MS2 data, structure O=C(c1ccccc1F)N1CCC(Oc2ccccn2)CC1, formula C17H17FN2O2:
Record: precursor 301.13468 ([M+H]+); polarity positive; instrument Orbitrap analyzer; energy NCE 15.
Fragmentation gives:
- above 30% of base peak: 206.09762 [C12H13FNO+]
- 5-30%: 123.02409 [C7H4FO+], 301.13496 [C17H18FN2O2+], 96.04429 [C5H6NO+]
